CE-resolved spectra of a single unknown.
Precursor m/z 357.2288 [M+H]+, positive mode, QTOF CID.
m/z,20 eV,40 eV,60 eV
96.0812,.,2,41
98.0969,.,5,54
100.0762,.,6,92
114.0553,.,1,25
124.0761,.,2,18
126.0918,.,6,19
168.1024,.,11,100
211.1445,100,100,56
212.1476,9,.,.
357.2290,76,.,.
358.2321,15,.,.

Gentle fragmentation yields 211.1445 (C11H19N2O2+) as the main ion, while stronger fragmentation makes 168.1024 (C9H14NO2+) the main ion.
Question: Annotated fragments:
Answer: 211.1445 C11H19N2O2+, 168.1024 C9H14NO2+, 126.0918 C7H12NO+, 124.0761 C7H10NO+, 114.0553 C5H8NO2+, 100.0762 C5H10NO+, 98.0969 C6H12N+, 96.0812 C6H10N+
Question: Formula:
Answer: C20H28N4O2
Question: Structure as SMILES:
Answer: Cn1c(CCN2CCCC(C(=O)N3CCOCC3)C2)nc2ccccc21
